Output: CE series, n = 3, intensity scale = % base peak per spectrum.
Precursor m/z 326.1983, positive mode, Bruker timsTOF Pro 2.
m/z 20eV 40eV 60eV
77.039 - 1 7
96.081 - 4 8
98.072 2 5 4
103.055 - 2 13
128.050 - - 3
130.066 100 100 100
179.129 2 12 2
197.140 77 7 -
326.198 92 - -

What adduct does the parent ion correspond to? [M+H]+
Which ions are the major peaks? 197.140 C9H17N4O+, 179.129 C9H15N4+, 130.066 C9H8N+
Top-ranked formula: C18H23N5O
Give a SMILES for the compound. Cn1cnnc1CC1(O)CCCN(Cc2cccc3[nH]ccc23)C1
